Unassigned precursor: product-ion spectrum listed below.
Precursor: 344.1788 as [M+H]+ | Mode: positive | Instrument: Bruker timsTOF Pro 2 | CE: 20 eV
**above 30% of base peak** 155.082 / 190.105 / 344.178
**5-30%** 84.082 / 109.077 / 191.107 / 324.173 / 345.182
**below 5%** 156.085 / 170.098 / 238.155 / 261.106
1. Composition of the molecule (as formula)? C16H23F2N3O3
2. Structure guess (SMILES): N1(C(=O)CC(C)(F)F)CCCCC1c1nnc(C2CCOCC2)o1
3. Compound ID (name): 3,3-difluoro-1-{2-[5-(oxan-4-yl)-1,3,4-oxadiazol-2-yl]piperidin-1-yl}butan-1-one
